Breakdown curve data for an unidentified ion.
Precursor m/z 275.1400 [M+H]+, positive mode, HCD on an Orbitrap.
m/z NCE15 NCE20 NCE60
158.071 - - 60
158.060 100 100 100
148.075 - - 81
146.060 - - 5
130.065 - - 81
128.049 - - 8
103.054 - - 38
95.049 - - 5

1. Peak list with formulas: 158.060 C10H8NO+; 130.065 C9H8N+
2. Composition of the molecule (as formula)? C15H18N2O3
3. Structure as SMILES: CC(C)C(NC(=O)c1ccc2c(ccn2C)c1)C(=O)O
